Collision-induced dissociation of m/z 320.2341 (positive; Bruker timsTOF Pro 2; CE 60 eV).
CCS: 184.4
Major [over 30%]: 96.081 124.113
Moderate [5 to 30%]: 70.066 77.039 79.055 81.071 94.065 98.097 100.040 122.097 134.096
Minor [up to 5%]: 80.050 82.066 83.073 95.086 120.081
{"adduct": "[M+H]+", "neutral_mass": "319.2260", "precursor_ion": "C18H30N3O2+", "formula": "C18H29N3O2", "groups": "amide; tertiary amine; piperidine; pyrrolidine", "smiles": "CC(C)(C)c1cnc(CCC(=O)NC2CCN3CCCC3C2)o1", "name": "3-(5-tert-butyl-1,3-oxazol-2-yl)-N-(octahydroindolizin-7-yl)propanamide"}
